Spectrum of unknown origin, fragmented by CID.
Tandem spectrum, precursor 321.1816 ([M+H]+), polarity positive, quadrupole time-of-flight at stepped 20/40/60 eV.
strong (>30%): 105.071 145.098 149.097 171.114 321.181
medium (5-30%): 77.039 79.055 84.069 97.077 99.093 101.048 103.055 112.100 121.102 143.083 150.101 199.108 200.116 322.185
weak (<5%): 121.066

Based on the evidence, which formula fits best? C17H24N2O4
Can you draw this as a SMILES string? Cc1ccc(C)c(OC(C)C(=O)N2CCN(CC(=O)O)CC2)c1
